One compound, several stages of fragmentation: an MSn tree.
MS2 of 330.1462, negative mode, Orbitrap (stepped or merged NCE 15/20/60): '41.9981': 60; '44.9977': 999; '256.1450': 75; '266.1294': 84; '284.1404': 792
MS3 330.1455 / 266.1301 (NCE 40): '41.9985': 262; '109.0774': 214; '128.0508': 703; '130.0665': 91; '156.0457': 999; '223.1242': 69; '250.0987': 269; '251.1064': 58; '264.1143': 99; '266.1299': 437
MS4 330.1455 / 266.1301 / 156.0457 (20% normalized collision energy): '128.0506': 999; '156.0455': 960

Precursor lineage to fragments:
C17H20N3O4-, minus CH4O3 gives C16H16N3O-, minus C6H10N2 gives C10H6NO-
Question: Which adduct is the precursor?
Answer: [M+HCOO]-
Question: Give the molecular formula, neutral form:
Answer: C16H19N3O2
Question: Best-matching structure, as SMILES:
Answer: CCc1nn(C)cc1C(=O)NC1c2ccccc2CC1O
